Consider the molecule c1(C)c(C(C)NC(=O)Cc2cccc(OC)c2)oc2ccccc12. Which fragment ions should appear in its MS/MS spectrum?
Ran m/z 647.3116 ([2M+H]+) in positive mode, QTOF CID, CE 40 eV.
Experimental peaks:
mz:149.0579 int:3
mz:158.0706 int:4
mz:159.0797 int:100
mz:160.0204 int:2
mz:166.0862 int:8
mz:192.1024 int:21
mz:193.0995 int:3
mz:324.1619 int:6
